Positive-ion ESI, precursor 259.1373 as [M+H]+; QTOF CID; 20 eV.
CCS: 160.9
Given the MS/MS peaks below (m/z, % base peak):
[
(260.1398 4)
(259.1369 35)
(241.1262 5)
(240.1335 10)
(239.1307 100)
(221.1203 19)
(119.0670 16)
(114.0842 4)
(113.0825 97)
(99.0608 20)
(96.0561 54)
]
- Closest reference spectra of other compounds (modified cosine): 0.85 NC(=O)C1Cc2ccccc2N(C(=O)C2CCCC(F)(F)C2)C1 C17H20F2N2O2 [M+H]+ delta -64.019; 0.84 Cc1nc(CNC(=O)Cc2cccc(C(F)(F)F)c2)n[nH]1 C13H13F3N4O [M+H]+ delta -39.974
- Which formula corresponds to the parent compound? C11H16F2N4O
- Can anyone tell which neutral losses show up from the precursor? H2O (water) to 241.1262; FH (hydrogen fluoride) to 239.1307
- What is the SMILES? Cn1cnc(CNC(=O)C2CCC(F)(F)CC2)n1
